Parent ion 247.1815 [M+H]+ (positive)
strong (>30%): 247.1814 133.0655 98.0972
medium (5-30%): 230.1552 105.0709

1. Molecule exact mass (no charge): 246.1732
2. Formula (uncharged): C15H22N2O
3. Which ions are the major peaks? 230.1552 C15H20NO+, 133.0655 C9H9O+, 105.0709 C8H9+, 98.0972 C6H12N+
4. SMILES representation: c1c(C)ccc(C)c1C(=O)NC1CNCCC1C
5. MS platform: Bruker timsTOF Pro 2
6. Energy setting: 20 eV
7. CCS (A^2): 163.0
